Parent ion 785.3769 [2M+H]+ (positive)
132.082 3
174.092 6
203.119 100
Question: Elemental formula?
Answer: C22H24N4O3
Question: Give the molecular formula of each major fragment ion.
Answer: 203.119 C12H15N2O+; 174.092 C11H12NO+
Question: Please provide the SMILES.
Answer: CCOc1ccc(-c2noc(CN3CCc4c(cccc4NC(C)=O)C3)n2)cc1
Question: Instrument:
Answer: Bruker timsTOF Pro 2
Question: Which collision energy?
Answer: 60 eV
Question: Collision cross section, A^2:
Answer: 279.6
